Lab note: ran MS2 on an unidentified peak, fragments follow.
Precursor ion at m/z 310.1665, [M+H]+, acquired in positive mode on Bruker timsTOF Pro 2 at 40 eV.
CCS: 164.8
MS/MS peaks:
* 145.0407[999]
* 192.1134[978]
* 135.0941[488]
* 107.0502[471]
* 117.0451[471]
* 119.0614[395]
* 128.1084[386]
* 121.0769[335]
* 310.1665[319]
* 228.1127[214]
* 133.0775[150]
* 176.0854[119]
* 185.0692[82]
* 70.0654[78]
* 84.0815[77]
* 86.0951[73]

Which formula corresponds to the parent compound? C17H19N5O. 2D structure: c12cccc(C(=O)N(C)CC3CCn4ccnc4C3)n1ccn2.
